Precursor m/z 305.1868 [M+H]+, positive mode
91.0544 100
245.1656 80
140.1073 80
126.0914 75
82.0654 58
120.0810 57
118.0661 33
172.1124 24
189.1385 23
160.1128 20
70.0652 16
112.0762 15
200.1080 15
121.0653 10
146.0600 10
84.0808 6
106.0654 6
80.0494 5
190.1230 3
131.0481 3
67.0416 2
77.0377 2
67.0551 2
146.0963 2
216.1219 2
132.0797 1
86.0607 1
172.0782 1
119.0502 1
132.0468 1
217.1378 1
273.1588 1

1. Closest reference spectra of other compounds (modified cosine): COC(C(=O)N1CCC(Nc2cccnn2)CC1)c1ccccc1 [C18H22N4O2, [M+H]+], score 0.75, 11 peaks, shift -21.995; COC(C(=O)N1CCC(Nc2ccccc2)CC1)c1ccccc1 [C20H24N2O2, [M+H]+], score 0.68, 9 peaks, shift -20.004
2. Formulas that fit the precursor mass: C17H24N2O3 (+2.7 ppm), C15H26F2N2S (+3.4 ppm), C12H24F4N2O2 (+7.0 ppm), C14H28N2O3S (-8.4 ppm), C17H27ClF2 (+8.5 ppm); 16 CHNOPSFCl formulas within 10 ppm
3. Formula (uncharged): C17H24N2O3
4. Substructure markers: 91.0544 = benzyl/tropylium
5. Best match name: N-{1-[(2R)-2-methoxy-2-phenylacetyl]piperidin-4-yl}propanamide
6. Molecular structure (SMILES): CCC(=O)NC1CCN(C(=O)C(OC)c2ccccc2)CC1
7. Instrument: Bruker timsTOF Pro 2
8. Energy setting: 40 eV
9. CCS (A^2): 170.8
